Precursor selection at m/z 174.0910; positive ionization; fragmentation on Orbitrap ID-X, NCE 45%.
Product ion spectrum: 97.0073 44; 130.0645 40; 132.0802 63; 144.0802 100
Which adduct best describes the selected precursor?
[M+H-H2O]+
Which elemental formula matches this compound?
C11H13NO2
Proposed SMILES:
CN1CC(CC(=O)O)c2ccccc21
